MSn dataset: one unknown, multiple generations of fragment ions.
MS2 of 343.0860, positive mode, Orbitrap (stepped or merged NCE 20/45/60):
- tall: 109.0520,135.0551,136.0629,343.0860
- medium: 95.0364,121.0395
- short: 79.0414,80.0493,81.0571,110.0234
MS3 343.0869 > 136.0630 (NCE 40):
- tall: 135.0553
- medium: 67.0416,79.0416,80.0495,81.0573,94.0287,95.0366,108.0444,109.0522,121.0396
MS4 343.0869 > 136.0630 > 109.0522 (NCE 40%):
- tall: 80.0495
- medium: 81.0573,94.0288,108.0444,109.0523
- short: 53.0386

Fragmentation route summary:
C16H15N4O3S+ -(C9H7N2O2S)-> C7H8N2O+ -(CHN)-> C6H7NO+
1. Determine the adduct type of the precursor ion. [M+H]+
2. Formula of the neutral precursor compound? C16H14N4O3S
3. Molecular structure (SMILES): O=S(=O)(c1cnn(-c2ccccc2)c1)N1CCOc2ccncc21
